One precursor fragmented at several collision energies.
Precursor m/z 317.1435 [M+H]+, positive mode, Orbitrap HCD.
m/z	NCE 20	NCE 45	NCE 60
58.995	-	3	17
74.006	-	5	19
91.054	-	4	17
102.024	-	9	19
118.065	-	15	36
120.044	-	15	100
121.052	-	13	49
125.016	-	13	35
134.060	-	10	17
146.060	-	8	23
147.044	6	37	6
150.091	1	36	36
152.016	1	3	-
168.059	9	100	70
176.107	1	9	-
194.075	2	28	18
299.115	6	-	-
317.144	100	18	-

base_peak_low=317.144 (C16H21N4OS+); base_peak_high=120.044 (C7H6NO+)
1. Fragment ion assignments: 194.075 C9H12N3S+, 168.059 C7H10N3S+, 150.091 C9H12NO+, 146.060 C9H8NO+, 134.060 C8H8NO+, 125.016 C5H5N2S+, 120.044 C7H6NO+, 118.065 C8H8N+
2. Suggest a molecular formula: C16H20N4OS
3. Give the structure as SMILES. COc1ccccc1N1CCN(c2nnc(C3CC3)s2)CC1
